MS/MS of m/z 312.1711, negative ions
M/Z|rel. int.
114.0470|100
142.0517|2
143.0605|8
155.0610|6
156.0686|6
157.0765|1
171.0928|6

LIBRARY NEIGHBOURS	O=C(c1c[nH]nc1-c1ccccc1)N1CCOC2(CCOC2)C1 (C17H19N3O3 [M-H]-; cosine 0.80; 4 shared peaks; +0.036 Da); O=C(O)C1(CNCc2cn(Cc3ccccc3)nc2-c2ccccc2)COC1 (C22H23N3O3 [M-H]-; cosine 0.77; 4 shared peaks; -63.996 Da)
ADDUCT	[M-H]-
FORMULA	C18H23N3O2
GROUPS	carboxylic acid; tertiary amine; benzene ring; pyrrolidine; pyrazole
SMILES	CCn1cc(CN2CCCC2CC(=O)O)c(-c2ccccc2)n1
INSTRUMENT	Bruker timsTOF Pro 2
COLLISION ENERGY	60 eV
CCS	181.2
